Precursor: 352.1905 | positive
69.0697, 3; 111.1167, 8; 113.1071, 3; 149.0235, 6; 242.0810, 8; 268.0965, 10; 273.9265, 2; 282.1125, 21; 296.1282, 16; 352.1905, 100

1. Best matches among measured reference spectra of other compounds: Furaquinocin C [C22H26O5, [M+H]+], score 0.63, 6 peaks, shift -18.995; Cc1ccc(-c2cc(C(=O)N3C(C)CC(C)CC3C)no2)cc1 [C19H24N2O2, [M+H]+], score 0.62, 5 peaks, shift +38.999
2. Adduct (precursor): [M+H]+
3. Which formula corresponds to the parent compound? C22H25NO3
4. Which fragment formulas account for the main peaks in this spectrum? 296.1282 C18H18NO3+; 282.1125 C17H16NO3+; 268.0965 C16H14NO3+; 242.0810 C14H12NO3+; 149.0235 C8H5O3+; 111.1167 C8H15+
5. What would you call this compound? Tamibarotene
6. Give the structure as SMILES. CC1(C)CCC(C)(C)c2cc(NC(=O)c3ccc(C(=O)O)cc3)ccc21
7. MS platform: Orbitrap ID-X
8. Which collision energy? 20% (normalized)
